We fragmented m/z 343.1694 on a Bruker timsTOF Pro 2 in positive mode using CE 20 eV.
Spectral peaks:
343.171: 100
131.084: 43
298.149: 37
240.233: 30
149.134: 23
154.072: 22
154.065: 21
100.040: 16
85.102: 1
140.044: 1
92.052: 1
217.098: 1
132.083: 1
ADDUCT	[M+H]+
NEUTRAL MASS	342.1613
PRECURSOR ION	C16H27N2O4S+
FRAGMENTS	298.149 C15H24NO3S+, 149.134 C11H17+, 100.040 C4H6NO2+
NEUTRAL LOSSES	CH3NO (formamide (or NH3 + CO)) to 298.149
FORMULA	C16H26N2O4S
RDBE	5
GROUPS	amide; sulfonamide; morpholine
SMILES	NC(=O)C1CN(S(=O)(=O)CC2C3CC4CC(C3)CC2C4)CCO1
